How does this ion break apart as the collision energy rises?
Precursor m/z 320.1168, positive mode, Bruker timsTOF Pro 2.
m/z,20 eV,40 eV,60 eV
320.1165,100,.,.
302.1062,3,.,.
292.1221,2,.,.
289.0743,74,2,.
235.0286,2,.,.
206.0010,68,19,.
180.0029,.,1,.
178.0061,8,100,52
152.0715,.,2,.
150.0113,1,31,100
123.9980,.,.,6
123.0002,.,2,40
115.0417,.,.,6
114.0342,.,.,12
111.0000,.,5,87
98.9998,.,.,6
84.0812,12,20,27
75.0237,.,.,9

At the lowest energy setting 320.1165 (C16H19ClN3O2+) is the base peak; at the highest, 150.0113 (C8H5ClN+) is.
{"adduct": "[M+H]+", "fragments": "289.0743 C15H14ClN2O2+; 206.0010 C10H5ClNO2+; 178.0061 C9H5ClNO+; 150.0113 C8H5ClN+; 114.0342 C8H4N+; 111.0000 C6H4Cl+; 84.0812 C5H10N+", "formula": "C16H18ClN3O2", "smiles": "CNC1CCCN(C(=O)c2conc2-c2ccc(Cl)cc2)C1", "name": "1-[3-(4-chlorophenyl)-1,2-oxazole-4-carbonyl]-N-methylpiperidin-3-amine"}
